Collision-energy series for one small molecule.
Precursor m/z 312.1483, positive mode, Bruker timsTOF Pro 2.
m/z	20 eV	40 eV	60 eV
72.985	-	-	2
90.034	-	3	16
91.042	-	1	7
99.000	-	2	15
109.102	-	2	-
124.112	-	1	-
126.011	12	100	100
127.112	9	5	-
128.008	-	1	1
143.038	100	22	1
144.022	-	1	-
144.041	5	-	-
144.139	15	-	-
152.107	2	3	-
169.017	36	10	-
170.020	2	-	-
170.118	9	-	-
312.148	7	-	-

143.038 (C6H8ClN2+) rules the low-energy spectrum, and 126.011 (C6H5ClN+) rules the high-energy one.
{"adduct": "[M+H]+", "fragments": "169.017 C7H6ClN2O+; 144.139 C8H18NO+; 143.038 C6H8ClN2+; 126.011 C6H5ClN+; 90.034 C6H4N+", "formula": "C15H22ClN3O2", "smiles": "O=C(NCCCC1CCCCO1)NCc1ccc(Cl)cn1", "name": "3-[(5-chloropyridin-2-yl)methyl]-1-[3-(oxan-2-yl)propyl]urea"}
